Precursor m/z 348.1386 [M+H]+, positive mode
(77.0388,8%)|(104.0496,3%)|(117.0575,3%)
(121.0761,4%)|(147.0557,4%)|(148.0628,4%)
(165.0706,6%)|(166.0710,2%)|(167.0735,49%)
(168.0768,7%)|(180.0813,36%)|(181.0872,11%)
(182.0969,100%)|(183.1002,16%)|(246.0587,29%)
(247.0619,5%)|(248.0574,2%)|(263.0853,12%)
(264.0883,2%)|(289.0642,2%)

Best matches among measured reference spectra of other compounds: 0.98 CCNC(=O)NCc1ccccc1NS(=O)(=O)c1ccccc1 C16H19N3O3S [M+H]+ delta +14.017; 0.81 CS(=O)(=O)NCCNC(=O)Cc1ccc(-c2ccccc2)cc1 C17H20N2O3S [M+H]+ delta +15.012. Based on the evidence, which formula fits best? C17H21N3O3S. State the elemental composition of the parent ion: C17H22N3O3S+. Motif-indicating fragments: 77.0388 = phenyl. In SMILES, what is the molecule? CCCNC(=O)NCc1ccccc1NS(=O)(=O)c1ccccc1. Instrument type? Bruker timsTOF Pro 2. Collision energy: 20/40/60 eV combined. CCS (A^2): 179.0.
